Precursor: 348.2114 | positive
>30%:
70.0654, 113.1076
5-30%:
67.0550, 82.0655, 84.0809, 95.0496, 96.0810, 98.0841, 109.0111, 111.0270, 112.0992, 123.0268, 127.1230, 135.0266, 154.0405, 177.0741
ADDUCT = [M+H]+
CANDIDATE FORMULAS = C19H29N3OS (+2.9 ppm), C18H31ClFNO2 (+4.0 ppm), C12H26FN9S (+7.3 ppm), C18H28F3NO2 (-8.9 ppm); 27 CHNOPSFCl formulas within 10 ppm
FORMULA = C19H29N3OS
FRAGMENTS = 123.0268 C7H7S+, 113.1076 C6H13N2+, 98.0841 C5H10N2+, 70.0654 C4H8N+, 67.0550 C5H7+
GROUPS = amide, tertiary amine, thioether, benzene ring, piperazine
SMILES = c1(SC2(C(=O)NCC3CN(C)CCN3C)CCCC2)ccccc1
NAME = N-[(1,4-dimethylpiperazin-2-yl)methyl]-1-(phenylsulfanyl)cyclopentane-1-carboxamide
INSTRUMENT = Bruker timsTOF Pro 2
COLLISION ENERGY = 60 eV
CCS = 182.8
